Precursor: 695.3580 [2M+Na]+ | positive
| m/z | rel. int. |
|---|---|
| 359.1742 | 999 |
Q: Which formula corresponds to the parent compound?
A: C21H24N2O2
Q: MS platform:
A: Bruker timsTOF Pro 2
Q: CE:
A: 20 eV
Q: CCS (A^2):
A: 269.7
